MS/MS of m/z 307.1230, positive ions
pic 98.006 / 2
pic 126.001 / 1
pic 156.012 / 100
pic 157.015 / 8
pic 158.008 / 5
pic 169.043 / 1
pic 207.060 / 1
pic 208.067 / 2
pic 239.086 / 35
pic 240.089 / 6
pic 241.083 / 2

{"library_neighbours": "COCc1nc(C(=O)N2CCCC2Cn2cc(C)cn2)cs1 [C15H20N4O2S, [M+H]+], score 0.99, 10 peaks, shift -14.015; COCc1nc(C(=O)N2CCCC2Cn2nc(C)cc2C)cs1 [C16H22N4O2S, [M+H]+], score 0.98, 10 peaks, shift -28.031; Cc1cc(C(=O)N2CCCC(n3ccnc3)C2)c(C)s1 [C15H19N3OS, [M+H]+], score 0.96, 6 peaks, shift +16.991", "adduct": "[M+H]+", "neutral_mass": "306.1150", "candidate_formulas": "C14H18N4O2S (+2.2 ppm), C8H20F2N4O4S (-5.3 ppm), C16H16F2N2O2 (-7.4 ppm), C11H22N4O2S2 (-8.8 ppm); 41 CHNOPSFCl formulas within 10 ppm", "formula": "C14H18N4O2S", "fragments": "239.086 C11H15N2O2S+, 156.012 C6H6NO2S+", "smiles": "COCc1nc(C(=O)N2CCCC2Cn2cccn2)cs1", "instrument": "Bruker timsTOF Pro 2", "collision_energy": "40 eV", "ccs": "171.3"}
